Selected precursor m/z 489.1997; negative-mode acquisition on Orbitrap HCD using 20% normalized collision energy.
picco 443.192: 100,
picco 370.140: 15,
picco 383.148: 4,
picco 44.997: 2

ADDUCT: [M+HCOO]-
FORMULA: C22H28N4O6
NAME: mitoxantrone
SMILES: O=C1c2c(O)ccc(O)c2C(=O)c2c(NCCNCCO)ccc(NCCNCCO)c21
